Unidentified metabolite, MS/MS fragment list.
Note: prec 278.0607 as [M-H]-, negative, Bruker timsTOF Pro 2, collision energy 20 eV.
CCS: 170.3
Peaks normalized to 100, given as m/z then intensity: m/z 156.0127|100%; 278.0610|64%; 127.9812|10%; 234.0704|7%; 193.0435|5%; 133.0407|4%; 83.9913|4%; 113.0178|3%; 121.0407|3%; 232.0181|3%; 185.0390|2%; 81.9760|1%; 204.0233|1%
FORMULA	C12H13N3O3S
SMILES	CCOC(=O)c1csc(CNC(=O)c2ccc[nH]2)n1
NAME	ethyl 2-{[(1H-pyrrol-2-yl)formamido]methyl}-1,3-thiazole-4-carboxylate
